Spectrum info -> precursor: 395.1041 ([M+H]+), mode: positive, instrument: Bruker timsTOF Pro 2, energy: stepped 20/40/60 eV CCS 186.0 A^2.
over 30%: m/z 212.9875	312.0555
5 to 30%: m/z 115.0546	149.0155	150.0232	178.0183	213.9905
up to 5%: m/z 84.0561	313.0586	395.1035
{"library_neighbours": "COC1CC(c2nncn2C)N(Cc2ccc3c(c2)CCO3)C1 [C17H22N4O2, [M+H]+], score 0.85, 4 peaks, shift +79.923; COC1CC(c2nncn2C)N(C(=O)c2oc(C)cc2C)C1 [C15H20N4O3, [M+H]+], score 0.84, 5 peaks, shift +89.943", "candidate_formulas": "C18H20Cl2N4O2 (+1.2 ppm), C11H17Cl2FN10O (+5.2 ppm), C11H19ClN8O4S (+7.5 ppm), C12H18F4N2O8 (-7.9 ppm); 194 CHNOPSFCl formulas within 10 ppm", "formula": "C18H20Cl2N4O2", "precursor_ion": "C18H21Cl2N4O2+", "groups": "methoxy, tertiary amine, benzene ring, pyrrolidine, aryl chloride", "smiles": "COC1CC(c2nncn2C)N(CC2=Cc3cc(Cl)cc(Cl)c3OC2)C1"}
